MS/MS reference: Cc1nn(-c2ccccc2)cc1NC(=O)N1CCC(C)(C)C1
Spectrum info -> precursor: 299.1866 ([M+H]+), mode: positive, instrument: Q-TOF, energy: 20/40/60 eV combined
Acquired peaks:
strong (>30%): 200.0828 [C11H10N3O+] 299.1873 [C17H23N4O+]
medium (5-30%): 100.1132 [C6H14N+] 130.0662 131.0623 157.0769 [C10H9N2+]
weak (<5%): 104.0505 172.0879 [C10H10N3+]
CCS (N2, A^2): 182.1
